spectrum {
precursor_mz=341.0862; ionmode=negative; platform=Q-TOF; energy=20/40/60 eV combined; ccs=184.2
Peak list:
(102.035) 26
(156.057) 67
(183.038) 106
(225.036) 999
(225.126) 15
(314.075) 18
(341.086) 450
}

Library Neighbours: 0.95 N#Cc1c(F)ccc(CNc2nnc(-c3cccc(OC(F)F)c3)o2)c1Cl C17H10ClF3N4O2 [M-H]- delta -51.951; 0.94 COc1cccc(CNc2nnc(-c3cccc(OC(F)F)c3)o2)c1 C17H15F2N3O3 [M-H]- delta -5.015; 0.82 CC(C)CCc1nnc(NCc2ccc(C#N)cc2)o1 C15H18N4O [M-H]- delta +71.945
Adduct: [M-H]-
Neutral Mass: 342.0928
Candidate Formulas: C17H12F2N4O2 (+1.9 ppm), C11H19F5O4S (+3.1 ppm), C15H18O9 (-4.7 ppm), C12H18F3N2O4P (-6.3 ppm); 98 CHNOPSFCl formulas within 10 ppm
Formula: C17H12F2N4O2
Smiles: N#Cc1cccc(CNc2nnc(-c3cccc(OC(F)F)c3)o2)c1
